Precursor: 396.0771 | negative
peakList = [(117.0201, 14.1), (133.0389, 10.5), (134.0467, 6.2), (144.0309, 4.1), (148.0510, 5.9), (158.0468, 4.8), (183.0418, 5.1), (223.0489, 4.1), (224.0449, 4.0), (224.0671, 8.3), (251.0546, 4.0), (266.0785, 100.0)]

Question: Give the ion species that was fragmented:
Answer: [M-H]-
Question: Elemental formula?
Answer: C18H13ClFN7O
Question: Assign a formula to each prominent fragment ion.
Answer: 266.0785 C12H8N7O-, 224.0671 C10H6N7-, 117.0201 C5HN4-
Question: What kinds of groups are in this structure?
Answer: lactam, benzene ring, imidazole, pyrazole, pyrimidine, aryl fluoride, aryl chloride
Question: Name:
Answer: TM-N1324
Question: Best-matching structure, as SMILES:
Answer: Cc1nn(-c2ncnc3nc[nH]c23)c2c1C(c1ccc(F)cc1Cl)CC(=O)N2
Question: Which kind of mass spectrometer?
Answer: Orbitrap ID-X
Question: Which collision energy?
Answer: NCE 60
